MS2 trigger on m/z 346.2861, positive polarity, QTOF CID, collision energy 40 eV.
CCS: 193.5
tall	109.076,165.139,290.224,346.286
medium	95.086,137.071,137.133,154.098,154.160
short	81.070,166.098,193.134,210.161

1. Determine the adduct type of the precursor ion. [M+H]+
2. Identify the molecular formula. C21H35N3O
3. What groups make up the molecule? amide; pyrrolidine; pyrazole
4. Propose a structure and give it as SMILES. Cc1nn(CC(C)C)c(C)c1CC(=O)N1CC2(C)CC1CC(C)(C)C2
